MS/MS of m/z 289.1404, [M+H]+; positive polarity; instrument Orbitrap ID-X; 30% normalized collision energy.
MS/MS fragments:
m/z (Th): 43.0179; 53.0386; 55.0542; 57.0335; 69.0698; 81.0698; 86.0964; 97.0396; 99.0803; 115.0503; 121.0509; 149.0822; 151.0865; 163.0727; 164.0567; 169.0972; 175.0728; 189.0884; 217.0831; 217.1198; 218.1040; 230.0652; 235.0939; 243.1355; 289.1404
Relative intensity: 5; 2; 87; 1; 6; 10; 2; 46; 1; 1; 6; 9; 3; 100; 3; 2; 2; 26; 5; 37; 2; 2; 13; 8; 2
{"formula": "C13H16N6O2", "smiles": "CC(OCC1CC1)C(=O)Nc1ncnn1-c1ncccn1"}
